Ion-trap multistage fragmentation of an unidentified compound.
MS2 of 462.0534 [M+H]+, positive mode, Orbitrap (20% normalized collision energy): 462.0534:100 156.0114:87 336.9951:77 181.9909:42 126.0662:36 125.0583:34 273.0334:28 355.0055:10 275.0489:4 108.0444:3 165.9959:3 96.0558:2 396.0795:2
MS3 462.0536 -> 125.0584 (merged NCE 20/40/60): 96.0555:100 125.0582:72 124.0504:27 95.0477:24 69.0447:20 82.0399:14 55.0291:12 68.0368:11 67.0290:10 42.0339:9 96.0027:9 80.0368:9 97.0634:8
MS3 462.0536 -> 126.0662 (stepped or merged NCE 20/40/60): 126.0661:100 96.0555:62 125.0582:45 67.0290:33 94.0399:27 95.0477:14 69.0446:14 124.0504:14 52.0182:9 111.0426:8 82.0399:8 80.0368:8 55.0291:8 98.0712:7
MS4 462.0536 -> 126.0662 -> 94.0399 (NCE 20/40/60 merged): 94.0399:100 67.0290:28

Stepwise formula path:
C18H16N5O6S2+ -(C13H9N2O5S2)-> C5H7N3O+
C18H16N5O6S2+ -(C13H8N2O5S2)-> C5H8N3O+ -(CH4O)-> C4H4N3+
- What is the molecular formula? C18H15N5O6S2
- What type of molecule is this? Benzene and substituted derivatives / Benzenesulfonamides
- Structure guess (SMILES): COc1nccnc1NS(=O)(=O)c1ccc(NC(=O)C=Cc2ccc([N+](=O)[O-])s2)cc1
- Identified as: Necrosulfonamide
